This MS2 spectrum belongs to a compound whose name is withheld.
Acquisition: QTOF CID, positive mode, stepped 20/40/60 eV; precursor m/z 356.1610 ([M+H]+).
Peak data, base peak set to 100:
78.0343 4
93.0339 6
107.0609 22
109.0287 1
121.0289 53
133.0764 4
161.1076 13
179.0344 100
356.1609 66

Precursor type [M+H]+; M(neutral) = 356.1610 - 1.0073 = 355.1537 Da.
Formula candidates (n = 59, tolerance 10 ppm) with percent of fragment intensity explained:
C12H21N9O2S -0.5 ppm, 100%
C19H21N3O4 +1.5 ppm, 100%
C16H22FN3O5 -1.8 ppm, 100%
Result: C19H21N3O4 (+1.5 ppm, RDBE 11). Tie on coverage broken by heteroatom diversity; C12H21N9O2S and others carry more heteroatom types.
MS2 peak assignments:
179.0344 C9H7O4+, loss of C10H15N3
161.1076 C10H13N2+, loss of C9H9NO4
133.0764 C8H9N2+, loss of C11H13NO4
121.0289 C7H5O2+, loss of C12H17N3O2
107.0609 C6H7N2+, loss of C13H15NO4
93.0339 C6H5O+, loss of C13H17N3O3
78.0343 C5H4N+, loss of C14H18N2O4
The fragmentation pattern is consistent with O=C(O)COc1ccc(C(=O)NC2CCN(c3ccccn3)CC2)cc1, formula C19H21N3O4.
